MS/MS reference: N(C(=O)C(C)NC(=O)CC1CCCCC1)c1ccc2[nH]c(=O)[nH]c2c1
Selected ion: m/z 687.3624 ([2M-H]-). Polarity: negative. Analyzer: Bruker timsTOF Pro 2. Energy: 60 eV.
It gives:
148.050:16 194.119:14 202.066:2 219.089:100 343.177:47
CCS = 252.8
